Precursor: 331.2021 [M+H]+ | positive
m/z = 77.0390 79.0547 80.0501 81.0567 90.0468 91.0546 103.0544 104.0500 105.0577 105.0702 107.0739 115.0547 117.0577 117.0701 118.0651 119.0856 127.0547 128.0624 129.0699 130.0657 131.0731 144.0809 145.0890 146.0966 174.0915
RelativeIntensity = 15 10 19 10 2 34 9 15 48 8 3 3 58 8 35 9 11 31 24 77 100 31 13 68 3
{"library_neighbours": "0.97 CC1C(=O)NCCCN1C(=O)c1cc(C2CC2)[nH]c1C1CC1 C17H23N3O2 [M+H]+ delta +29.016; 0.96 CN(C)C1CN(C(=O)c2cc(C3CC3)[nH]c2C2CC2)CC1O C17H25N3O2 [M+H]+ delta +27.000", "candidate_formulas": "C19H26N2O3 (+1.5 ppm), C16H27FN2O4 (-2.0 ppm), C19H29ClF2 (+6.8 ppm), C14H24F2N6O (-9.5 ppm); 25 CHNOPSFCl formulas within 10 ppm", "formula": "C19H26N2O3", "fragments": "146.0966 C10H12N+, 131.0731 C9H9N+, 130.0657 C9H8N+", "rdbe": "8", "smiles": "O=C(NC1CC(O)C12CCOCC2)c1cc(C2CC2)[nH]c1C1CC1", "instrument": "Bruker timsTOF Pro 2", "collision_energy": "60 eV", "ccs": "184.3"}
